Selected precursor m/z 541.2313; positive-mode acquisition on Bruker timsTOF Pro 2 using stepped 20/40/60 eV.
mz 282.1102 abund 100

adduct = [2M+Na]+
formula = C15H17NO3
fragments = 282.1102 C15H17NNaO3+
rdbe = 8
